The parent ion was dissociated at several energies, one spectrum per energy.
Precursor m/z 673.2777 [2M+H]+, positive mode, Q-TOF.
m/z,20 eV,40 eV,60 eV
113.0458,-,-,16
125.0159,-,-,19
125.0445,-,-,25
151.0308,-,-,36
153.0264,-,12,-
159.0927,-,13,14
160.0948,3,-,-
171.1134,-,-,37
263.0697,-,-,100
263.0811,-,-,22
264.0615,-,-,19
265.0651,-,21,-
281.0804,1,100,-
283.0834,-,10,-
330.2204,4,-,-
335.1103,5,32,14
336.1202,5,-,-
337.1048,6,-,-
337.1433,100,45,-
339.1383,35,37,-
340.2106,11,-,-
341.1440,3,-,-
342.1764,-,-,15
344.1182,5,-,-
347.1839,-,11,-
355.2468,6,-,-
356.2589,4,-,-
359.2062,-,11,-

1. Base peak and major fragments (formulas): 263.0697 C12H12ClN4O+; 151.0308 C9H8Cl+; 125.0445 C4H5N4O+; 125.0159 C7H6Cl+; 113.0458 C3H5N4O+
2. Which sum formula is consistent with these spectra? C16H21ClN4O2
3. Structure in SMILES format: CC(C)(C)n1cnc(C(=O)NCC(CO)c2ccccc2Cl)n1
4. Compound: 1-tert-butyl-N-[2-(2-chlorophenyl)-3-hydroxypropyl]-1H-1,2,4-triazole-3-carboxamide
